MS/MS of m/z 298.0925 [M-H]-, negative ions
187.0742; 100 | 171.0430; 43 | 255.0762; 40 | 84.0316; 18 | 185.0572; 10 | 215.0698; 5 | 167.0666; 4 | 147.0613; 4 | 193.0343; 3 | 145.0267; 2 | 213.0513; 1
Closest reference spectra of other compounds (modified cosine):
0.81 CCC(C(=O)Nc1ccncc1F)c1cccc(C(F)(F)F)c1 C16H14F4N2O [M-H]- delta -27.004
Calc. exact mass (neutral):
299.0994
MolecularFormula:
C12H12F3N5O
For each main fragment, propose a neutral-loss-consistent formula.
187.0742 C10H10F3-, 171.0430 C9H6F3-, 84.0316 CH2N5-
Tentative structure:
CCC(C(=O)Nc1nnn[nH]1)c1cccc(C(F)(F)F)c1
Compound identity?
N-(1H-1,2,3,4-tetrazol-5-yl)-2-[3-(trifluoromethyl)phenyl]butanamide
Which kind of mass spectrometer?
Bruker timsTOF Pro 2
Energy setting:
40 eV
Collision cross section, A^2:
165.4
